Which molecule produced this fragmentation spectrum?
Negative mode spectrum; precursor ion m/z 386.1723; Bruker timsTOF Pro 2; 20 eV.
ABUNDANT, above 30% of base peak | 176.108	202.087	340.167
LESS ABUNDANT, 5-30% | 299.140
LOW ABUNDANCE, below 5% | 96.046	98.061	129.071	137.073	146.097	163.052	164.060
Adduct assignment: [M+HCOO]-. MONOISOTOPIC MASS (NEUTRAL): 341.1739. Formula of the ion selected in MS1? C20H24N3O5-. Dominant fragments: 340.167 C19H22N3O3-, 299.140 C17H19N2O3-, 202.087 C12H12NO2-, 176.108 C11H14NO-, 96.046 C5H6NO-. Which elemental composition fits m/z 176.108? C11H14NO-. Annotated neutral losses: CH2O2 (formic acid from the adduct) to 340.167. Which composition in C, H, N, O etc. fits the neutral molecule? C19H23N3O3. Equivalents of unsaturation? 10. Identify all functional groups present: urea, benzene ring. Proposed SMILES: Cc1noc(C2CC2)c1NC(=O)NC(c1ccccc1)C1CCCO1. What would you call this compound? 3-(5-cyclopropyl-3-methyl-1,2-oxazol-4-yl)-1-[(oxolan-2-yl)(phenyl)methyl]urea.
